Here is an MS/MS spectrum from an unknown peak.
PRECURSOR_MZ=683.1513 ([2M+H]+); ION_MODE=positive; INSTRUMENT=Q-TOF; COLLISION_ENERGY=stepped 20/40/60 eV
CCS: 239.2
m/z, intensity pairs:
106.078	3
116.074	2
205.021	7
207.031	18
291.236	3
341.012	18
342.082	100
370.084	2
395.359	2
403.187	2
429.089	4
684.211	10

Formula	C18H13ClFN3O
Smiles	O=C(c1cnn(-c2ccccc2Cl)c1)N1CCc2ccc(F)cc21
